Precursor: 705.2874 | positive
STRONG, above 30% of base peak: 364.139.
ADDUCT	[2M+Na]+
FORMULA	C17H19N5O3
PRECURSOR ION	C34H38N10NaO6+
FRAGMENTS	364.139 C17H19N5NaO3+
RDBE	11
INSTRUMENT	Bruker timsTOF Pro 2
COLLISION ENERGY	20/40/60 eV combined
CCS	255.5
